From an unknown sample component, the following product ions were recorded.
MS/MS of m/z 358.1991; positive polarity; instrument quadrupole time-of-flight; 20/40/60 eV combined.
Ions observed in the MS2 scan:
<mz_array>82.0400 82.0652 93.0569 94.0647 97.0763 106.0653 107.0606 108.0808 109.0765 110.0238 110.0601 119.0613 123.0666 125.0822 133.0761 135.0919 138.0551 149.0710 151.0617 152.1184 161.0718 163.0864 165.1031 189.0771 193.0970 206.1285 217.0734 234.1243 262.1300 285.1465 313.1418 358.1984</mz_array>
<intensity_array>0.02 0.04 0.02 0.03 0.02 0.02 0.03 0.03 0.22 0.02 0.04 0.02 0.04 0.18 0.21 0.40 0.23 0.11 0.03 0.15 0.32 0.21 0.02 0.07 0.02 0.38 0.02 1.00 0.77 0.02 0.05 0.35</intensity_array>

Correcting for [M+H]+, the parent compound comes out at 358.1991 - 1.0073 = 357.1918 Da.
Neutral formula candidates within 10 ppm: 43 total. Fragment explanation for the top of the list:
C17H23N7O2 +1.4 ppm, 100%
C14H24FN7O3 -1.8 ppm, 82%
C15H28N5O3P -3.2 ppm, 82%
C14H27N7O2S -8.0 ppm, 80%
Formula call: C17H23N7O2 | +1.4 ppm | RDBE 10
Assigned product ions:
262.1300 C12H16N5O2+, loss of C5H8N2
234.1243 C12H16N3O2+, loss of C5H8N4
206.1285 C11H16N3O+, loss of C6H8N4O
161.0718 C9H9N2O+, loss of C8H15N5O
135.0919 C8H11N2+, loss of C9H13N5O2
Which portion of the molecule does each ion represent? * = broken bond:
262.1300 *C1C(C(=O)N2CCn3cnnc3C2)CC(=O)N1CC
234.1243 *C(=O)C1CC(=O)N(CC)C1c1cnn(C)c1C
206.1285 *C1CC(=O)N(CC)C1c1cnn(C)c1C
Hence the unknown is CCN1C(=O)CC(C(=O)N2CCn3cnnc3C2)C1c1cnn(C)c1C, corresponding to C17H23N7O2.
